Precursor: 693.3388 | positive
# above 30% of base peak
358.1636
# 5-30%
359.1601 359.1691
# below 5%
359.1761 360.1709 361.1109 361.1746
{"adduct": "[2M+Na]+", "neutral_mass": "335.1746", "formula": "C19H21N5O", "instrument": "Bruker timsTOF Pro 2", "collision_energy": "20 eV", "ccs": "248.1"}
